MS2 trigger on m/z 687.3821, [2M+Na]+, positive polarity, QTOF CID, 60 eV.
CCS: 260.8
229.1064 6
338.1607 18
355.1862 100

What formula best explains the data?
C16H24N6O2
Parent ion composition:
C32H48N12NaO4+
Annotate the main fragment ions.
355.1862 C16H24N6NaO2+, 229.1064 C10H14N4NaO+
Identify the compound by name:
3-{1-[(5-tert-butyl-1,3,4-oxadiazol-2-yl)methyl]piperidin-3-yl}-1H-pyrazole-5-carboxamide
Structure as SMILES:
CC(C)(C)c1nnc(CN2CCCC(c3cc(C(N)=O)[nH]n3)C2)o1
